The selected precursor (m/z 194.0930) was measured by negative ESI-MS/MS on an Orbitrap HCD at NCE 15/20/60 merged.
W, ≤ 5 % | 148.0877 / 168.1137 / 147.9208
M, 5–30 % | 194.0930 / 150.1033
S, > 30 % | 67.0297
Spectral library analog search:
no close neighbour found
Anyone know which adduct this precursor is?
[M-H]-
MolecularFormula:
C9H13N3O2
What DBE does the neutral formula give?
5
SMILES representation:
O=C(O)c1ccn(C2CCCNC2)n1
